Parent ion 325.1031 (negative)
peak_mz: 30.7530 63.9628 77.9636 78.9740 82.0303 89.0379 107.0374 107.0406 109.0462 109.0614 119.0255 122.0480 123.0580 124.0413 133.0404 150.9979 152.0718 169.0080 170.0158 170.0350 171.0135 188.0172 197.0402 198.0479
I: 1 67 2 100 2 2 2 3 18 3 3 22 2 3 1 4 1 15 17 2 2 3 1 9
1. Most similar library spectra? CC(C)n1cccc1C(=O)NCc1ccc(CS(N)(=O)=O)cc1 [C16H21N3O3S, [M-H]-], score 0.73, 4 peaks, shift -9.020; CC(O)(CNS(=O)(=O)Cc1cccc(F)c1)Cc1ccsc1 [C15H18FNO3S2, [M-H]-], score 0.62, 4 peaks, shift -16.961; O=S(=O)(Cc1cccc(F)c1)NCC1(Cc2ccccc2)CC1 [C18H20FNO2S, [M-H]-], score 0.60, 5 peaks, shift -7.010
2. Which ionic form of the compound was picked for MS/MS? [M-H]-
3. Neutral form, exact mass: 326.1100
4. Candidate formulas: C15H19FN2O3S (+1.0 ppm), C12H18ClF3N4O (-5.4 ppm), C12H21Cl2FN4O (+8.4 ppm); 64 CHNOPSFCl formulas within 10 ppm
5. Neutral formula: C15H19FN2O3S
6. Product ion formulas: 170.0158 C6H6N2O2S-, 122.0480 C6H6N2O-, 109.0462 C7H6F-, 78.9740 HNO2S-, 63.9628 O2S-
7. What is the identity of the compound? 1-(3-fluorophenyl)-N-{6-oxo-5-azaspiro[3.5]nonan-9-yl}methanesulfonamide
8. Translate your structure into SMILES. O=C1CCC(NS(=O)(=O)Cc2cccc(F)c2)C2(CCC2)N1
9. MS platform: Bruker timsTOF Pro 2
10. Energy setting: 60 eV
11. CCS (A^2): 171.8
